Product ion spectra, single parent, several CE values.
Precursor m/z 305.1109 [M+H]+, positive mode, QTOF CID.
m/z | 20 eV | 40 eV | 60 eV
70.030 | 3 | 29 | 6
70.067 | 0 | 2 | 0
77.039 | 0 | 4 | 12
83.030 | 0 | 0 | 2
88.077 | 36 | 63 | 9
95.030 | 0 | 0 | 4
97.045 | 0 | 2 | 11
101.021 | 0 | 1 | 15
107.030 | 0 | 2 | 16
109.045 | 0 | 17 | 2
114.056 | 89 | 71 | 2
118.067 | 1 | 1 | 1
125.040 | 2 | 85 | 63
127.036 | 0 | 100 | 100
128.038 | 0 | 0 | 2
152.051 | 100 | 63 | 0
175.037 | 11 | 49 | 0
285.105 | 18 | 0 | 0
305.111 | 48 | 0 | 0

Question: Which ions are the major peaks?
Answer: 285.105 C13H15F2N2O3+, 175.037 C8H6F3O+, 152.051 C8H7FNO+, 114.056 C5H8NO2+, 109.045 C7H6F+, 88.077 C4H10NO+, 70.030 C3H4NO+
Question: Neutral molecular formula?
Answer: C13H15F3N2O3
Question: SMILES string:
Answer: O=C(NCc1c(F)cccc1OC(F)F)N1CCOCC1
